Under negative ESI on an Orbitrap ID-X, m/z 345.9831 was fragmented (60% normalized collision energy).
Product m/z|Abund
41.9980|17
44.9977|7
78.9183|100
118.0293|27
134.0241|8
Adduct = [M-H]-
Formula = C14H10BrN3O3
Precursor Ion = C14H9BrN3O3-
Smiles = O1COc2cc(C=NNC(=O)c3cncc(Br)c3)ccc21
Name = N'-(1,3-benzodioxol-5-ylmethylene)-5-bromonicotinohydrazide
